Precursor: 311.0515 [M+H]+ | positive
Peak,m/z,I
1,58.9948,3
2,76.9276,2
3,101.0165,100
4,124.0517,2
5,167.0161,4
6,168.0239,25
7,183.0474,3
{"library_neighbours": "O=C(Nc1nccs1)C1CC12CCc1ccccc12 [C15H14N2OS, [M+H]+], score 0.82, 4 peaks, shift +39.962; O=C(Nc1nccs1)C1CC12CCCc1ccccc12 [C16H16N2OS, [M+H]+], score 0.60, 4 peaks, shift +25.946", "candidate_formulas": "C13H14N2O3S2 (-1.2 ppm), C8H6F4N6O3 (+1.5 ppm), C6H11F4N4O4P (-3.8 ppm); 44 CHNOPSFCl formulas within 5 ppm", "formula": "C13H14N2O3S2", "fragments": "168.0239 C8H8O2S+; 167.0161 C8H7O2S+; 101.0165 C3H5N2S+", "rdbe": "8", "groups": "amide; methoxy; thioether; benzene ring; thiazole", "smiles": "COc1cccc(SCC(=O)Nc2nccs2)c1OC", "instrument": "Orbitrap ID-X", "collision_energy": "NCE 60%"}
